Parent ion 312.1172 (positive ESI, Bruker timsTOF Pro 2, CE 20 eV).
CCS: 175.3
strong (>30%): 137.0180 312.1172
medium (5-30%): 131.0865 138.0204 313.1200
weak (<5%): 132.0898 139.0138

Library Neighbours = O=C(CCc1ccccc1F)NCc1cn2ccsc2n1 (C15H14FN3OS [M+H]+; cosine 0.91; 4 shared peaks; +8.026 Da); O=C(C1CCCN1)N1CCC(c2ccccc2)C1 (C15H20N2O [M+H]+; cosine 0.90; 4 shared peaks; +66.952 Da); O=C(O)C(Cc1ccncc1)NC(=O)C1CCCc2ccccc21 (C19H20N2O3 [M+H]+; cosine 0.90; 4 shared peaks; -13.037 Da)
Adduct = [M+H]+
Candidate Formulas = C17H17N3OS (+2.2 ppm), C8H18ClN7O4 (-3.1 ppm), C18H18NO2P (+7.7 ppm), C8H16F2N7O2P (+9.0 ppm), C17H14FN3O2 (+9.4 ppm); 41 CHNOPSFCl formulas within 10 ppm
Formula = C17H17N3OS
Fragments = 137.0180 C6H5N2S+, 131.0865 C10H11+
Rdbe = 11
Smiles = c1cn2cc(CNC(=O)C3(c4ccccc4)CCC3)nc2s1
